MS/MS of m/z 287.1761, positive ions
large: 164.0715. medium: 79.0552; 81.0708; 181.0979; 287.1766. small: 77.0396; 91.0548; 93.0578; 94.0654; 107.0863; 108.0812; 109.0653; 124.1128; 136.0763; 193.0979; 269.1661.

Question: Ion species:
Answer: [M+H]+
Question: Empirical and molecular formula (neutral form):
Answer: C17H22N2O2
Question: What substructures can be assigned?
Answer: amide, pyridine
Question: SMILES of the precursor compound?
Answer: CCc1nc(O)c(C(=O)N2CC=CC23CCCC3)cc1C
Question: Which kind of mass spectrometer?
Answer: Bruker timsTOF Pro 2
Question: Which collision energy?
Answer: 20/40/60 eV combined
